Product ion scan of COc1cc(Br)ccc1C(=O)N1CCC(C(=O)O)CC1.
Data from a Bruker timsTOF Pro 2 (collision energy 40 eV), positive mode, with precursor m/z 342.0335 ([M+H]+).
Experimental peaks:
30-100%: 212.955 [C8H6BrO2+]
5-30%: 169.937 [C6H3BrO+], 154.950 [C6H4Br+]
